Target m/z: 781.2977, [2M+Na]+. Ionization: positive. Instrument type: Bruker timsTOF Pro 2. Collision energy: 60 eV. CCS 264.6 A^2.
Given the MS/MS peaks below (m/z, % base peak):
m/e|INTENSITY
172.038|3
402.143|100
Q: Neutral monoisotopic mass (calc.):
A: 379.1532
Q: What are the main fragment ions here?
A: 402.143 C21H21N3NaO4+
Q: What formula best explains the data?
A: C21H21N3O4
Q: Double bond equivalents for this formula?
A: 13
Q: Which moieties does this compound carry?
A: amide, lactam, benzene ring
Q: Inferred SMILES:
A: NC(=O)c1ccccc1OCC(=O)N1c2ccccc2NC(=O)C12CCCC2
